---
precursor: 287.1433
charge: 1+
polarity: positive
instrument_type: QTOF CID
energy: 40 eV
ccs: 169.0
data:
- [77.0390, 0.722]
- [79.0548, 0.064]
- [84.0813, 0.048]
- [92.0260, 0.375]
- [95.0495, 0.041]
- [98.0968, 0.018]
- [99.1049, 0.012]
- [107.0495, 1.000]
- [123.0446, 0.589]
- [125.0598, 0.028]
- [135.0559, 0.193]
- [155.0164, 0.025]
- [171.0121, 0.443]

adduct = [M+H]+
formula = C13H22N2O3S
smiles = CCC(N)(CC)CNS(=O)(=O)c1ccc(OC)cc1
